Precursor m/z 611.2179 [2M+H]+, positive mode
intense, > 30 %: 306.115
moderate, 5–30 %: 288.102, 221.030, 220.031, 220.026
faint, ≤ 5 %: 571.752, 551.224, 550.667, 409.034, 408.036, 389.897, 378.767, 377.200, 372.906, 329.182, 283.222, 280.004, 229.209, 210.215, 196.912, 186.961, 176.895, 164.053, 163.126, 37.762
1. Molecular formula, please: C14H16ClN5O
2. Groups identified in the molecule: amide; primary amine; benzene ring; pyrrolidine; aryl chloride
3. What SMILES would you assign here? Cc1nn(-c2cccc(Cl)c2)nc1C(=O)N1CCC(N)C1
4. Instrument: Bruker timsTOF Pro 2
5. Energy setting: stepped 20/40/60 eV
6. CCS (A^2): 289.2
